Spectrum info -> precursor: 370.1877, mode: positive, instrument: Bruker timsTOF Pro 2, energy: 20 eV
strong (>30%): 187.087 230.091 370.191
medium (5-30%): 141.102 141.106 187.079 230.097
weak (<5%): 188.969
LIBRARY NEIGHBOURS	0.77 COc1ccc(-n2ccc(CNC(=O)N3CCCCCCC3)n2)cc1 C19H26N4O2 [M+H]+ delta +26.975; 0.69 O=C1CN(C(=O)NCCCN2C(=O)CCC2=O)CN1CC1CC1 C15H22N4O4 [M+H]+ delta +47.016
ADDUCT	[M+H]+
NEUTRAL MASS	369.1801
FORMULA	C19H23N5O3
FRAGMENTS	230.091 C12H12N3O2+; 187.087 C11H11N2O+; 141.102 C7H13N2O+
RDBE	11
SMILES	O(C)c1ccc(-n2ccc(CNC(=O)N3CCC4(CNC(=O)C4)C3)n2)cc1
